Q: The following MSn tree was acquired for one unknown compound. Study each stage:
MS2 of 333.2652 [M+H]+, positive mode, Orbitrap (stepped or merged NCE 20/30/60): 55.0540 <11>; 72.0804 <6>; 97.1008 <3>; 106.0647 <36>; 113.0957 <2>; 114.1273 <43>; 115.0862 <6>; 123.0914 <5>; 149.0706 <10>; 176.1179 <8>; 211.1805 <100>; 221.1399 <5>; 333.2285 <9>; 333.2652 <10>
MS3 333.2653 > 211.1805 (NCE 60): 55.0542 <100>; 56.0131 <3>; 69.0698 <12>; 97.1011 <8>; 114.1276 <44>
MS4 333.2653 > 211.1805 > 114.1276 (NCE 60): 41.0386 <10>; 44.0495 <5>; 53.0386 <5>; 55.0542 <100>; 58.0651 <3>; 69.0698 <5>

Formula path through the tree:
C19H33N4O+ -(C7H10N2)-> C12H23N2O+ -(C5H7NO)-> C7H16N+
Formula: C19H32N4O
Smiles: CC1CC(C)CN(C(C)(C)CNC(=O)NCCc2ccccn2)C1
